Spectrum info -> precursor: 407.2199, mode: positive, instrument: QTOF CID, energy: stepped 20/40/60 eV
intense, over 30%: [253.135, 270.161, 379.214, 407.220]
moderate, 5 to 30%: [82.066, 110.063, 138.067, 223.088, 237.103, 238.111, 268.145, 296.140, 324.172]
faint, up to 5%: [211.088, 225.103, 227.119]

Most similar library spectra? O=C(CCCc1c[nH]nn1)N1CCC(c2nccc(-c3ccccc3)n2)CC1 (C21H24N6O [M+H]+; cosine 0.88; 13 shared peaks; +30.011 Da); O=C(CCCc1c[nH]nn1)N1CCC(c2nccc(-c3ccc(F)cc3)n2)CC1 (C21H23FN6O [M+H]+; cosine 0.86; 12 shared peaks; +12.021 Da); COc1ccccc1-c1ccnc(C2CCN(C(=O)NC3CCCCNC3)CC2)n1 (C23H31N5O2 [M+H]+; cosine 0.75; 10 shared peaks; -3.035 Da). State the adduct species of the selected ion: [M+H]+. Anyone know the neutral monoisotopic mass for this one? 406.2117. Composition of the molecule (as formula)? C22H26N6O2. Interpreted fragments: 270.161 C16H20N3O+, 253.135 C16H17N2O+, 237.103 C15H13N2O+. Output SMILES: COc1ccccc1-c1ccnc(C2CCN(C(=O)CCCc3c[nH]nn3)CC2)n1. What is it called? 1-{4-[4-(2-methoxyphenyl)pyrimidin-2-yl]piperidin-1-yl}-4-(1H-1,2,3-triazol-4-yl)butan-1-one.
